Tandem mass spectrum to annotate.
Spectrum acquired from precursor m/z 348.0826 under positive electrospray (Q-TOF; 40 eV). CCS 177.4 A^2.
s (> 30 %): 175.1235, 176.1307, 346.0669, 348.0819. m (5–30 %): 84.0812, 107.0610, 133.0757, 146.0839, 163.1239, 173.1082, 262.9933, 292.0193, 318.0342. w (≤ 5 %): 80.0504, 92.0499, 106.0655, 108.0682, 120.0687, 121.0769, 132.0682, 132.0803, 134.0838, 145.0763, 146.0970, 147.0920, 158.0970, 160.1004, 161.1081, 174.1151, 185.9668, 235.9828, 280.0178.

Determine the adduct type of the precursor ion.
[M+H]+
Composition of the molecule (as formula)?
C15H18BrN5
Proposed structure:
C(Nc1ncc(Br)cn1)c1ccnc(N2CCCCC2)c1
Molecule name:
5-bromo-N-{[2-(piperidin-1-yl)pyridin-4-yl]methyl}pyrimidin-2-amine
